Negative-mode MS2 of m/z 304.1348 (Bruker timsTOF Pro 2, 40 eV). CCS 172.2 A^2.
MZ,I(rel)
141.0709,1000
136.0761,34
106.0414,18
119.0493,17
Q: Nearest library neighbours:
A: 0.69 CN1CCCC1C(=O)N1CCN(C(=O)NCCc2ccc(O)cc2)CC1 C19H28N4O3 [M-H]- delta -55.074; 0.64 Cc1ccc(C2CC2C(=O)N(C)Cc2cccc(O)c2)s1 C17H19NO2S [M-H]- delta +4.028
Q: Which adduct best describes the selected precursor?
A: [M-H]-
Q: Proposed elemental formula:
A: C20H19NO2
Q: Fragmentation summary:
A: 141.0709 C11H9-, 136.0761 C8H10NO-
Q: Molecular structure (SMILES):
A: O=C(Cc1cccc2ccccc12)NCCc1ccc(O)cc1
